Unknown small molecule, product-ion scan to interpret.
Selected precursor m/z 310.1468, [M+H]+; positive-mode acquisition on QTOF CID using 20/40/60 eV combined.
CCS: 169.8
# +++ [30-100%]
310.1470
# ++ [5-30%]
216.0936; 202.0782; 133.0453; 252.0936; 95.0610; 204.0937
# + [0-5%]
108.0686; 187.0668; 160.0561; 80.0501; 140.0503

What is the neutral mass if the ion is [M+H]+? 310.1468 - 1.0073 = 309.1395 Da.
Formula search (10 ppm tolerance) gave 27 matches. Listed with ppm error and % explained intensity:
C17H16FN5 +1.8 ppm, 96%
C14H17F2N5O -1.9 ppm, 87%
C10H24N5O2PS +2.2 ppm, 87%
C14H20FN5S -9.1 ppm, 87%
Most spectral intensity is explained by C17H16FN5; it sits at +1.8 ppm with RDBE 12.
Explained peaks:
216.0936 C12H11FN3+, loss of C5H6N2
204.0937 C11H11FN3+, loss of C6H6N2
202.0782 C11H9FN3+, loss of C6H8N2
187.0668 C11H8FN2+, loss of C6H9N3
95.0610 C5H7N2+, loss of C12H10FN3
Everything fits Cc1cc(CNc2ncc(C)c(-c3ccccc3F)n2)ncn1, a C17H16FN5 molecule.
